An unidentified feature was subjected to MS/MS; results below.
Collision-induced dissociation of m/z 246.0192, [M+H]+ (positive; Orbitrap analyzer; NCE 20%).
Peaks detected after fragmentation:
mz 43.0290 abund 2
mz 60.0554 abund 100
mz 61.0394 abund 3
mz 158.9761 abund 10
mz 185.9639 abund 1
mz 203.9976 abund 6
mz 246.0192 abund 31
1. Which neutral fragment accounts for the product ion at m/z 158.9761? C2H5N3O
2. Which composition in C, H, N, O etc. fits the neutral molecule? C9H9Cl2N3O
3. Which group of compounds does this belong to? Benzenoids > Benzene and substituted derivatives > Halobenzenes
4. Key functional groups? guanidine; benzene ring; aryl chloride
5. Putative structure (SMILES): NC(N)=NC(=O)Cc1c(Cl)cccc1Cl
6. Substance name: guanfacine
